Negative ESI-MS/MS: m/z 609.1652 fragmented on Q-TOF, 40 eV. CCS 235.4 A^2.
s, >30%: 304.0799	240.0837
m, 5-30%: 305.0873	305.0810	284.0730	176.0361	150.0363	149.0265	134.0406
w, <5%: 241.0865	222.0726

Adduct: [2M-H]-
Formula: C16H13F2NO3
Fragments: 284.0730 C16H11FNO3-; 150.0363 C8H5FNO-; 134.0406 C8H5FN-
Smiles: O=C(Cc1ccc(F)cc1F)NCc1cccc(C(=O)O)c1
Name: 3-{[2-(2,4-difluorophenyl)acetamido]methyl}benzoic acid
